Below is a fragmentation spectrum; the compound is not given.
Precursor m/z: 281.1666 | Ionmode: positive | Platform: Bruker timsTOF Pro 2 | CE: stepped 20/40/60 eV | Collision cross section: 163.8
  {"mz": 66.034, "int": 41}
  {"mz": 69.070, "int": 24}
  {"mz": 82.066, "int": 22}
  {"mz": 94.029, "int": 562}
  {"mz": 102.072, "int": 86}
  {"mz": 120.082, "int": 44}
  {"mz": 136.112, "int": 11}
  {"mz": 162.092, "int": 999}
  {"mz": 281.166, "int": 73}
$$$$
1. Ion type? [M+H]+
2. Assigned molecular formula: C15H21FN2O2
3. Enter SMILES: O=C(c1cccn1C1CCCC1)N1CC(F)CC1CO
4. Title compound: [(2S,4S)-1-(1-cyclopentyl-1H-pyrrole-2-carbonyl)-4-fluoropyrrolidin-2-yl]methanol
